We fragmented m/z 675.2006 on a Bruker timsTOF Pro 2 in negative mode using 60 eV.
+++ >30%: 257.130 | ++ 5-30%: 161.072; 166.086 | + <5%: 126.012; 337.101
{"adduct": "[2M-H]-", "formula": "C16H19ClN2O4", "rdbe": "8", "smiles": "CC(NC(=O)C1CCCC1)C(=O)Nc1ccc(Cl)c(C(=O)O)c1"}
